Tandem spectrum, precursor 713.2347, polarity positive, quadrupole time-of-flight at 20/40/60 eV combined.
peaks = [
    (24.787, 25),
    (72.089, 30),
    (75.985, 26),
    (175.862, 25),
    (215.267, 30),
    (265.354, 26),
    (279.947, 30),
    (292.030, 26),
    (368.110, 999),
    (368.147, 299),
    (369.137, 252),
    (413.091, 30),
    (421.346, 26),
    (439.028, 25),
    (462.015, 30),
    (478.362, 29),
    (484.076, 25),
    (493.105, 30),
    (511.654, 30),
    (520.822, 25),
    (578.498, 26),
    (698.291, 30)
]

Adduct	[2M+Na]+
Neutral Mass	345.1212
Formula	C18H19NO6
Fragments	368.110 C18H19NNaO6+
